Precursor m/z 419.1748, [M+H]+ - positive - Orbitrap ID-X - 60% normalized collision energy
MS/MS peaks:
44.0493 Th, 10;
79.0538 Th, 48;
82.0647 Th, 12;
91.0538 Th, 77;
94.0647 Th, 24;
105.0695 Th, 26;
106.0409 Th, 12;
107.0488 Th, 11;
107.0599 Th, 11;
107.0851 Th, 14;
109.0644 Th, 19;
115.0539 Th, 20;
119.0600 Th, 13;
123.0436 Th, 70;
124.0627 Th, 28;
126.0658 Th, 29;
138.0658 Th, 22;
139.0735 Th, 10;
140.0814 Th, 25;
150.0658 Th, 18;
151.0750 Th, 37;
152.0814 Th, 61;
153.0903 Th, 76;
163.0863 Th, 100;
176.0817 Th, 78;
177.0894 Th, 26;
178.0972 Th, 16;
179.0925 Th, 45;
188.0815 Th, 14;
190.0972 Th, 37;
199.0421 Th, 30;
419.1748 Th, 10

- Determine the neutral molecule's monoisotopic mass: 418.1675
- Main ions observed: 199.0421 C9H11O3S+, 190.0972 C10H12N3O+, 176.0817 C9H10N3O+, 163.0863 C9H11N2O+, 152.0814 C7H10N3O+, 126.0658 C5H8N3O+, 91.0538 C7H7+, 79.0538 C6H7+
- Annotation, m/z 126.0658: C5H8N3O+
- Going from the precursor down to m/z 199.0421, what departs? C11H16N4O
- MolecularFormula: C20H26N4O4S
- Sum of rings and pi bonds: 10
- Output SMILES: CCOc1ccc(S(=O)(=O)N2CC3CN(c4nccc(OC)n4)CC3C2)cc1C
